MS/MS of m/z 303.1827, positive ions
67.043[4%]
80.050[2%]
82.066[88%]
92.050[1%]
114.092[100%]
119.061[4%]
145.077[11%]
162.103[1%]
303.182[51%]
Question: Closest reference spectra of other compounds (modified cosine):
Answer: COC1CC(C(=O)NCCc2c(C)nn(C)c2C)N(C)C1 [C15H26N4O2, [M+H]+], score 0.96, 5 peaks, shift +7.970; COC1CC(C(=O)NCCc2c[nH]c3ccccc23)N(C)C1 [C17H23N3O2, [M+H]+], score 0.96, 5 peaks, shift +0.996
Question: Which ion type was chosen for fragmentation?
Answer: [M+H]+
Question: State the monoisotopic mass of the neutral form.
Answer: 302.1743
Question: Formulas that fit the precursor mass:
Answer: C13H23FN4O3 (0.0 ppm), C15H27ClN2O2 (-2.3 ppm), C16H22N4O2 (+3.8 ppm); 18 CHNOPSFCl formulas within 10 ppm
Question: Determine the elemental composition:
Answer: C16H22N4O2
Question: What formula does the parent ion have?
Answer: C16H23N4O2+
Question: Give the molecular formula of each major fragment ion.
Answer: 145.077 C9H9N2+, 119.061 C7H7N2+, 114.092 C6H12NO+, 82.066 C5H8N+, 67.043 C4H5N+
Question: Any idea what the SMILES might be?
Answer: COC1CC(C(=O)NCc2cn3cccc(C)c3n2)N(C)C1
Question: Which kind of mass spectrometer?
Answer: Bruker timsTOF Pro 2
Question: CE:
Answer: stepped 20/40/60 eV
